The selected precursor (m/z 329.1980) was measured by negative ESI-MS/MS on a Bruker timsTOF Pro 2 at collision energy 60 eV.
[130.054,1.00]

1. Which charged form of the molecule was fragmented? [M-H]-
2. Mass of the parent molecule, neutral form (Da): 330.2056
3. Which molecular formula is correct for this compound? C18H26N4O2
4. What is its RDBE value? 8
5. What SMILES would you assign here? CC(C)NC(=O)OCC1CCCCN1Cc1ccc2cn[nH]c2c1
